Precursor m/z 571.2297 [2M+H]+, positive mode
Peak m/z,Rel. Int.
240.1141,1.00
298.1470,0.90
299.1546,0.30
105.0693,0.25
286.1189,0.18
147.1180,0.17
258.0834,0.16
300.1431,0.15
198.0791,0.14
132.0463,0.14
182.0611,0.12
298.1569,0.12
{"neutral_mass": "285.1113", "formula": "C15H15N3O3", "smiles": "O=C(O)Cc1cccc(NC(=O)c2cnn(C3CC3)c2)c1", "name": "2-[3-(1-cyclopropyl-1H-pyrazole-4-amido)phenyl]acetic acid", "instrument": "Bruker timsTOF Pro 2", "collision_energy": "40 eV", "ccs": "231.3"}
